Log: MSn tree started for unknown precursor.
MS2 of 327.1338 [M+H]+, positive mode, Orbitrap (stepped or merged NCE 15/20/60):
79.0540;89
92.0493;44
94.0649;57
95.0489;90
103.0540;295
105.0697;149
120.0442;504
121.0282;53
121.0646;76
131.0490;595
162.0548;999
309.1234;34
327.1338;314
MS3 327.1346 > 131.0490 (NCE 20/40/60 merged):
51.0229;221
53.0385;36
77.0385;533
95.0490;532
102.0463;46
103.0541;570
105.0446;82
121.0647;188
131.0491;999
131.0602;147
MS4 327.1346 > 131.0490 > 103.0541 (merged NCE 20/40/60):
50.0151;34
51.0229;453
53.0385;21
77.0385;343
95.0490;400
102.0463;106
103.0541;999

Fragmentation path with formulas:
C18H19N2O4+ -(C9H12N2O3)-> C9H7O+ -(CO)-> C8H7+
Q: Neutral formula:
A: C18H18N2O4
Q: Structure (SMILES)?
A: CC(=O)Nc1ccc(C(=O)NCCc2ccc(C(=O)O)cc2)cc1
